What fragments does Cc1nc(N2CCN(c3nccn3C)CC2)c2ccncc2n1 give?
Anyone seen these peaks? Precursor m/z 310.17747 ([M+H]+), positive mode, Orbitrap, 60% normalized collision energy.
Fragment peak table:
83.06027   10 <C4H7N2+>; 124.08688   100 <C6H10N3+>; 144.05565   24 <C8H6N3+>; 150.10254   18 <C8H12N3+>; 160.08693   42; 187.09793   78 <C10H11N4+>; 213.11372   17 <C12H13N4+>; 241.11986   13
